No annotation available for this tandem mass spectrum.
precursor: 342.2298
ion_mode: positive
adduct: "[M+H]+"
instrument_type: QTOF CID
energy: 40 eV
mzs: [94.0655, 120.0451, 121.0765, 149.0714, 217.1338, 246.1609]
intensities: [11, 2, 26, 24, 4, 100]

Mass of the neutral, [M+H]+ basis: 342.2298 - 1.0073 = 341.2225 Da
Exam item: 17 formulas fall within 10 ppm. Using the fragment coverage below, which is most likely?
C16H28FN5O2 -0.5 ppm, 98%
C11H29ClFN9 +2.0 ppm, 77%
C19H27N5O +2.8 ppm, 100%
C14H27F4N5 +6.6 ppm, 62%
C12H32N5O4P +9.8 ppm, 62%
Tied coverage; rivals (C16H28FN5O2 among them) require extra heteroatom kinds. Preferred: C19H27N5O, +2.8 ppm, RDBE 9.
MS2 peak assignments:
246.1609 C14H20N3O+, loss of C5H8N2
217.1338 C13H17N2O+, loss of C6H11N3
149.0714 C8H9N2O+, loss of C11H19N3
121.0765 C7H9N2+, loss of C12H19N3O
94.0655 C6H8N+, loss of C13H20N4O
Structure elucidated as Cc1cc(C)n(CC2CCCCN2C(=O)c2ccnc(N(C)C)c2)n1; its formula is C19H27N5O.
